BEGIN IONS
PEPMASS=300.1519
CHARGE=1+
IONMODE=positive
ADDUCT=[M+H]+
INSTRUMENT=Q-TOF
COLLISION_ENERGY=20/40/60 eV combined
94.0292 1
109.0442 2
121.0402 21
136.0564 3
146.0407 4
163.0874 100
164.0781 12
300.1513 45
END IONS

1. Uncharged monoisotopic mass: 299.1434
2. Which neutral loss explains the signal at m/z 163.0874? C8H8FN
3. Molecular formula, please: C17H18FN3O
4. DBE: 10
5. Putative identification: 5-fluoro-1-{5-methyl-4H,5H,6H,7H-pyrazolo[1,5-a]pyridine-3-carbonyl}-2,3-dihydro-1H-indole
6. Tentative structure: CC1CCn2ncc(C(=O)N3CCc4cc(F)ccc43)c2C1
